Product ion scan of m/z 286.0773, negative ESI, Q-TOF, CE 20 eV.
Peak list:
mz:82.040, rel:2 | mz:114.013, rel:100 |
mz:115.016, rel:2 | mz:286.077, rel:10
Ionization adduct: [M-H]-
Possible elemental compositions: C13H13N5OS (+1.7 ppm), C8H17NO10 (-2.3 ppm), C8H19FN3O3PS (-8.0 ppm), C9H19ClFN3O2S (-8.6 ppm); 34 CHNOPSFCl formulas within 10 ppm
Molecular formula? C13H13N5OS
Which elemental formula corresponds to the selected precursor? C13H12N5OS-
For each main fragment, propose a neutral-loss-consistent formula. 114.013 C3H4N3S-
Which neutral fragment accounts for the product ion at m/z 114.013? C10H8N2O
Detected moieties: amide, nitrile, thioether, benzene ring
Write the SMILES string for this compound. Cn1cnnc1SCCC(=O)Nc1ccc(C#N)cc1
